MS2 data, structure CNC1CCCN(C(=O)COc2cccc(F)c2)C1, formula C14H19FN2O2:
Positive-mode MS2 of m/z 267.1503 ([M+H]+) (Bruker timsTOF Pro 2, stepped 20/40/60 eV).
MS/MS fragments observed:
BEGIN PEAKS
(75.023,12)
(82.065,14)
(83.073,13)
(84.081,31)
(95.029,76)
(96.081,15)
(97.045,27)
(125.040,39)
(125.084,14)
(208.114,33)
(236.109,100)
(267.151,65)
END PEAKS
